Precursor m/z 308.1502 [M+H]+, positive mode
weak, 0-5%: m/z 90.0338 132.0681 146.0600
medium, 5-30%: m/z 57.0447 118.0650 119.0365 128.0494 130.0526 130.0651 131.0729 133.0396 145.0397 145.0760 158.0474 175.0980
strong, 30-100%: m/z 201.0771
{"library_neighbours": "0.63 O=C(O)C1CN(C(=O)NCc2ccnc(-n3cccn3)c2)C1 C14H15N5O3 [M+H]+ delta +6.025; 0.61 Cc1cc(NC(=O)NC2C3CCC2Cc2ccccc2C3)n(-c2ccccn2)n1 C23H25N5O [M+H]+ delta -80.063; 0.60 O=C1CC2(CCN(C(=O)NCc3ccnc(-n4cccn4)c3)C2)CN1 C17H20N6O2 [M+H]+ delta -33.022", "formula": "C17H17N5O", "fragments": "201.0771 C10H9N4O+, 175.0980 C9H11N4+, 133.0396 C7H5N2O+, 130.0526 C8H6N2+, 119.0365 C7H5NO+", "smiles": "Cc1cn(-c2ccc(NC(=O)Nc3ccccc3C)cc2)nn1", "name": "DDX3-IN-1", "instrument": "Orbitrap ID-X", "collision_energy": "60% (normalized)"}
